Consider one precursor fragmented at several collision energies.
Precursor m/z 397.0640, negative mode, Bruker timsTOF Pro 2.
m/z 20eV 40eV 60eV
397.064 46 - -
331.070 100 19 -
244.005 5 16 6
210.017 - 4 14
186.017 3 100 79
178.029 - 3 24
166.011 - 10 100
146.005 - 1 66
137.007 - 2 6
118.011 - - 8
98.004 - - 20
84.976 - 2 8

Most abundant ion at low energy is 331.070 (C17H10F3N2O2-); at high energy it is 166.011 (C8H2F2NO-).
Adduct	[M-H]-
Formula	C18H14F4N2O2S
Smiles	O=C(Nc1cc(C(F)(F)F)ccc1F)C1CSCN1C(=O)c1ccccc1
